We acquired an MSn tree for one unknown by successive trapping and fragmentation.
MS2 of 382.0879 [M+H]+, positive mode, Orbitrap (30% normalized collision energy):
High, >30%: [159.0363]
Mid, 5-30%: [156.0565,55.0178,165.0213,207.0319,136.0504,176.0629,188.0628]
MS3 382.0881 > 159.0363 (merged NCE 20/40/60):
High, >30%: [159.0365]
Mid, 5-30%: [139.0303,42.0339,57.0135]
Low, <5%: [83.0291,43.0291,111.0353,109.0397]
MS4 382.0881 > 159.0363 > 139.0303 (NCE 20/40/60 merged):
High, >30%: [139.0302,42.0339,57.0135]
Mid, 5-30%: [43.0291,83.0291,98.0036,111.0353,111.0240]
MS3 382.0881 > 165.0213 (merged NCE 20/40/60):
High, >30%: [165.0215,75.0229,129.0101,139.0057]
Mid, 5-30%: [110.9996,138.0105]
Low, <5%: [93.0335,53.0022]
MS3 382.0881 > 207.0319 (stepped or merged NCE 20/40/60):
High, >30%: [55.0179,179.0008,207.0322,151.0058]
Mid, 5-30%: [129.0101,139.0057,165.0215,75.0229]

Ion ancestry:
C16H15ClF2N5O2+ -(C10H10ClN3O)-> C6H5F2N2O+ -(FH)-> C6H4FN2O+
C16H15ClF2N5O2+ -(C8H9F2N3O2)-> C8H6ClN2+
C16H15ClF2N5O2+ -(C6H7F2N3O)-> C10H8ClN2O+
1. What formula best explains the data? C16H14ClF2N5O2
2. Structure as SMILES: Cn1cc(C(=O)NCCc2nc(-c3ccc(Cl)cc3)no2)c(C(F)F)n1
